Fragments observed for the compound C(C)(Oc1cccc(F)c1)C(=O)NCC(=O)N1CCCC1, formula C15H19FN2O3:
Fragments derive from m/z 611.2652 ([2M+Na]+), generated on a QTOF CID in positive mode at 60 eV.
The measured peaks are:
149.0697   25 <C8H9N2O+> / 151.0861   8 <C8H11N2O+> / 205.0942   21 <C9H14N2NaO2+> / 317.1275   100 <C15H19FN2NaO3+>
